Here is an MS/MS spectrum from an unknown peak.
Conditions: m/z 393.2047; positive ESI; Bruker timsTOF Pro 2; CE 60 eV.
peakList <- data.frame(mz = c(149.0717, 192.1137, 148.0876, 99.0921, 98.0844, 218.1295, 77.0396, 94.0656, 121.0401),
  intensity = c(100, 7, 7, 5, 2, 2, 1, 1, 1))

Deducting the [M+H]+ adduct from the precursor gives 393.2047 - 1.0073 = 392.1974 Da.
There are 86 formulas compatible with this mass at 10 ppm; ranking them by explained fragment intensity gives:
C18H25FN6O3 +0.5 ppm, 100%
C19H29N4O3P -0.8 ppm, 100%
C21H24N6O2 +3.4 ppm, 100%
Coverage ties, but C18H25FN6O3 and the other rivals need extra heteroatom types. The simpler C21H24N6O2 is right (+3.4 ppm; RDBE 13).
Peak-by-peak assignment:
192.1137 C10H14N3O+, loss of C11H11N3O
149.0717 C8H9N2O+, loss of C13H16N4O
148.0876 C8H10N3+, loss of C13H15N3O2
99.0921 C5H11N2+, loss of C16H14N4O2
The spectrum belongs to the C21H24N6O2 compound O=C(c1[nH]nc2c1CCCC2)N1CCN(Cc2nc(-c3ccccc3)no2)CC1.
